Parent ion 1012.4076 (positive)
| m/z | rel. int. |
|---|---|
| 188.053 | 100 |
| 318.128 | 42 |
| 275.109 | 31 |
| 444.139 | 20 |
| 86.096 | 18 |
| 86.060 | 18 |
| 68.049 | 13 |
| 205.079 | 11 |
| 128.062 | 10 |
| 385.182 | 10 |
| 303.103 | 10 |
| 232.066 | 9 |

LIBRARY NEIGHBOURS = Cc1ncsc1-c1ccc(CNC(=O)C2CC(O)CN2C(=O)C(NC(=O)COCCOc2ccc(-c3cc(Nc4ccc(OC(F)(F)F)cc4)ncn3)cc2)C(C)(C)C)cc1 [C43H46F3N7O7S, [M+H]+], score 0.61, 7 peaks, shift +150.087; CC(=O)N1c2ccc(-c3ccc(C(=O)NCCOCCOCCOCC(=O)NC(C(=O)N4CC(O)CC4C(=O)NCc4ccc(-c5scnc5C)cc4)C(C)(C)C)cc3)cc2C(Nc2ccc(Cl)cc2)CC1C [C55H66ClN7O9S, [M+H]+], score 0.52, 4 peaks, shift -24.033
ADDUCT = [M+H]+
FORMULA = C50H62ClN11O6S2
FRAGMENTS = 205.079 C11H13N2S+; 188.053 C11H10NS+
SMILES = Cc1nc(Nc2ncc(C(=O)Nc3c(C)cccc3Cl)s2)cc(N2CCN(C(=O)CCCCCCC(=O)NC(C(=O)N3CC(O)CC3C(=O)NCc3ccc(-c4scnc4C)cc3)C(C)(C)C)CC2)n1
INSTRUMENT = Orbitrap ID-X
COLLISION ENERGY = NCE 20/30/60 merged
